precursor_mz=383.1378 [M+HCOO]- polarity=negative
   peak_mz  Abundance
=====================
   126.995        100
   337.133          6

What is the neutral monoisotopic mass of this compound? 338.1397. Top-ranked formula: C17H23ClN2O3. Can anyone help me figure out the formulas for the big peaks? 337.133 C17H22ClN2O3-; 126.995 C6H4ClO-. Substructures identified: amide; benzene ring; pyrrolidine; aryl chloride. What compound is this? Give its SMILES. CC(C)C(=O)N1CCCC1C(=O)NCCOc1ccc(Cl)cc1. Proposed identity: N-[2-(4-chlorophenoxy)ethyl]-1-(2-methylpropanoyl)pyrrolidine-2-carboxamide. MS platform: Bruker timsTOF Pro 2. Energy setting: stepped 20/40/60 eV. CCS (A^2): 193.7.
